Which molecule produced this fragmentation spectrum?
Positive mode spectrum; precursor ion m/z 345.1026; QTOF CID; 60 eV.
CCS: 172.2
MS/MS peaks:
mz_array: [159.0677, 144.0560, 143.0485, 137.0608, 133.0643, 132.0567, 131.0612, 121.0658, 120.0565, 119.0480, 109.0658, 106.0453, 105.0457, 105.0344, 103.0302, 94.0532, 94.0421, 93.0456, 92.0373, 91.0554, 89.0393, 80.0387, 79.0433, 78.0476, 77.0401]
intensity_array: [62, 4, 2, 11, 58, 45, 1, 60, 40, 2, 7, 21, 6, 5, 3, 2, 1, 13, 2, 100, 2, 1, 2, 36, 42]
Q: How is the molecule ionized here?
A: [M+H]+
Q: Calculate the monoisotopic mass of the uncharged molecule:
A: 344.0943
Q: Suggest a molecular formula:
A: C16H16N4O3S
Q: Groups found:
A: methoxy, aniline nitrogen, sulfonamide, benzene ring, pyridine, pyrazole
Q: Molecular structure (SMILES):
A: COc1ccc(S(=O)(=O)Nc2cccnc2-n2cccn2)c(C)c1
